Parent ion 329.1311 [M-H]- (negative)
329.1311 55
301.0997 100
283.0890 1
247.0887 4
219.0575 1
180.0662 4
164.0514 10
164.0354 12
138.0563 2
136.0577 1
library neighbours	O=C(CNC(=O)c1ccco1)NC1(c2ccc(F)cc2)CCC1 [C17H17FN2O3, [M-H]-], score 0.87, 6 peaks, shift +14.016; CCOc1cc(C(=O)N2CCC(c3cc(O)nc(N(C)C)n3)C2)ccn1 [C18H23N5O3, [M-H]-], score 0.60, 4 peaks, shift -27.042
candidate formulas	C18H19FN2O3 (+1.2 ppm), C11H16F2N8O2 (+5.9 ppm), C14H25ClF2O4 (-7.8 ppm); 59 CHNOPSFCl formulas within 10 ppm
formula	C18H19FN2O3
neutral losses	C2H4 (ethylene) to 301.0997
rdbe	10
smiles	Cc1occc1C(=O)NCC(=O)NC1(c2ccc(F)cc2)CCC1
instrument	Bruker timsTOF Pro 2
collision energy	20 eV
ccs	180.0
